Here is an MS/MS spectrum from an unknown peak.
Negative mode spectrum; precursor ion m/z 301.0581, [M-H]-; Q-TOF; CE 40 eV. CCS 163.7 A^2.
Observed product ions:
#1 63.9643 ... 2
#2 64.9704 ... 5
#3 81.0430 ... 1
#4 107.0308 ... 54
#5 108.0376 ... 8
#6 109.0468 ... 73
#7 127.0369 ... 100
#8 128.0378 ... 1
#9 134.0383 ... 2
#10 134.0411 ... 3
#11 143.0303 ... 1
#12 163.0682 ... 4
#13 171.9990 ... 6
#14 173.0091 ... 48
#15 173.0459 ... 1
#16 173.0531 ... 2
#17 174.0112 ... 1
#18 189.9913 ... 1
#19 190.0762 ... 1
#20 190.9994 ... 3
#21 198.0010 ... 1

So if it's [M-H]-, the molecule itself is 301.0581 + 1.0073 = 302.0654 Da.
Even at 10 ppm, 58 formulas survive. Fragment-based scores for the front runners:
C12H16FN2O2PS -0.1 ppm, 99%
C11H12F2N4O2S +1.6 ppm, 99%
C8H13F3N4O3S -2.2 ppm, 98%
C11H12F2N4O2S or C12H16FN2O2PS? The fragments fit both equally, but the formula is C11H12F2N4O2S (+1.6 ppm, RDBE 7).
Given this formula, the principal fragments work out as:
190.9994 C7H5F2O2S-, loss of C4H6N4
173.0091 C7H6FO2S-, loss of C4H5FN4
127.0369 C7H5F2-, loss of C4H6N4O2S
107.0308 C7H4F-, loss of C4H7FN4O2S
64.9704 HO2S-, loss of C11H10F2N4
What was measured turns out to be Cc1cc(S(=O)(=O)NCc2nncn2C)c(F)cc1F, i.e. C11H12F2N4O2S.
